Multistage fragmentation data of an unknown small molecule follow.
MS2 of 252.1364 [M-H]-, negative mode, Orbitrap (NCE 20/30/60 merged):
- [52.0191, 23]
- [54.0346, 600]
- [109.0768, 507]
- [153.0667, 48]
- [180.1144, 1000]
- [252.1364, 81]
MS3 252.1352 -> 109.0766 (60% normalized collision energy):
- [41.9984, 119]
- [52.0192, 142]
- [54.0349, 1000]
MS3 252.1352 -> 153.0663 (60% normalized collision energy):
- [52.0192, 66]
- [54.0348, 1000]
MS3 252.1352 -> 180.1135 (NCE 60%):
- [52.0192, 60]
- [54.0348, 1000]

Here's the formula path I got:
C12H18N3O3- -(C6H9NO3)-> C6H9N2-
C12H18N3O3- -(C3H4O2)-> C9H14N3O-
Q: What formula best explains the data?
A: C12H19N3O3
Q: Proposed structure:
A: CCc1cc(C(=O)N(CC)CCC(=O)O)n(C)n1
